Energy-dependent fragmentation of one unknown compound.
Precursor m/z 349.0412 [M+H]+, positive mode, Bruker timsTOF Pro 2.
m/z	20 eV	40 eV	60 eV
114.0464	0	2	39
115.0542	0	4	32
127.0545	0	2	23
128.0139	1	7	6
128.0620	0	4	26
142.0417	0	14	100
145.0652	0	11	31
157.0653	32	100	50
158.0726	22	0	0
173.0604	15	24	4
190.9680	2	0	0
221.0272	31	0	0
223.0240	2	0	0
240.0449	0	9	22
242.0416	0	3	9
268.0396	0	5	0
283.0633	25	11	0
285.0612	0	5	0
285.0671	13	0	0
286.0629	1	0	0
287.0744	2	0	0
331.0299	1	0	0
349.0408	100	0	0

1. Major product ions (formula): 285.0671 C15H13N2O2S+; 221.0272 C11H9O3S+; 157.0653 C11H9O+; 145.0652 C10H9O+; 128.0620 C10H8+; 127.0545 C10H7+; 115.0542 C9H7+; 114.0464 C9H6+
2. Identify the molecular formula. C16H13ClN2O3S
3. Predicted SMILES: COc1ccc2cc(S(=O)(=O)Nc3ccc(Cl)cn3)ccc2c1
